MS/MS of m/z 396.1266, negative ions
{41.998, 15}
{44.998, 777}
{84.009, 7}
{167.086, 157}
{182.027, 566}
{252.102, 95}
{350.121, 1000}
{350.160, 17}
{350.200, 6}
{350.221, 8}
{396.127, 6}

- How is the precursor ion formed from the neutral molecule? [M+HCOO]-
- Candidate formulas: C16H21F4NOS (+1.1 ppm), C11H19F2N7O2S (-1.4 ppm), C21H21NO2S (-2.6 ppm), C12H20F2N5O3P (+3.5 ppm); 33 CHNOPSFCl formulas within 5 ppm
- What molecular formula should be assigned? C21H21NO2S
- Fragment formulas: 350.121 C21H20NO2S-; 252.102 C16H14NO2-; 182.027 C8H8NO2S-; 167.086 C13H11-
- List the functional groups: amide; alcohol; benzene ring; thiophene
- 2D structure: Cc1ccsc1C(O)CNC(=O)C(c1ccccc1)c1ccccc1
- Instrument: Orbitrap ID-X
- Which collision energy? 15% (normalized)
